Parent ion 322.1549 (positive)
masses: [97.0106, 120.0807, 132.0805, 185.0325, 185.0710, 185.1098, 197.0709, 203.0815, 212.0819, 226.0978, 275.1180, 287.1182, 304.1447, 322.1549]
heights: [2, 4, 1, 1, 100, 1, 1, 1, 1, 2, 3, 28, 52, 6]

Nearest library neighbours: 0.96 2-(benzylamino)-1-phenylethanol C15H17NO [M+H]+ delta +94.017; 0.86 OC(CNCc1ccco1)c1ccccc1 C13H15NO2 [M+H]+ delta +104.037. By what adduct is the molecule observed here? [M+H]+. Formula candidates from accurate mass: C19H19N3O2 (-0.3 ppm), C11H21ClFN7O (-1.2 ppm), C16H23ClF3N (+1.6 ppm), C14H22F3N3S (-3.2 ppm), C14H19F4N3O (+3.7 ppm); 17 CHNOPSFCl formulas within 5 ppm. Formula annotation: C19H19N3O2. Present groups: alcohol; secondary amine; benzene ring; pyrimidine. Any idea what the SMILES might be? OC(CNCc1cccc(Oc2ncccn2)c1)c1ccccc1. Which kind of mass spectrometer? Orbitrap ID-X. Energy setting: NCE 20%.
